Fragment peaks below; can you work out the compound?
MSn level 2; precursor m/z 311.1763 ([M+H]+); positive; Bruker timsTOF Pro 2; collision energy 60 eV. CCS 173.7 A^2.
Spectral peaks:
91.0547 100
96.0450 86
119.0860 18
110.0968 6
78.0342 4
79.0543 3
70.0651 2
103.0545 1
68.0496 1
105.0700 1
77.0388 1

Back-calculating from [M+H]+, 311.1763 - 1.0073 yields a neutral mass of 310.1690 Da.
Accurate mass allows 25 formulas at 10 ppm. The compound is C19H22N2O2 (+2.9 ppm, 10 rings plus double bonds).
Going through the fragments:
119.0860 C9H11+, loss of C10H12N2O2
110.0968 C7H12N+, loss of C12H11NO2
96.0450 C5H6NO+, loss of C14H17NO
79.0543 C6H7+, loss of C13H16N2O2
78.0342 C5H4N+, loss of C14H19NO2
Interpreted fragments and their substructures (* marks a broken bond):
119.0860 *C(C)(C)c1ccccc1
96.0450 *Oc1cccnc1
79.0543 *c1ccccc1
78.0342 *c1cccnc1
Match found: C19H22N2O2 / CC(C)(C(=O)N1CCC(Oc2cccnc2)C1)c1ccccc1
